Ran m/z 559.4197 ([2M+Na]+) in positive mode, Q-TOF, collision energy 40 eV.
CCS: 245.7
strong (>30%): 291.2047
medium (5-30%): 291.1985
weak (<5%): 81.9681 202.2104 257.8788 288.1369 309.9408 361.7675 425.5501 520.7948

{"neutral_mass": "268.2151", "formula": "C15H28N2O2"}
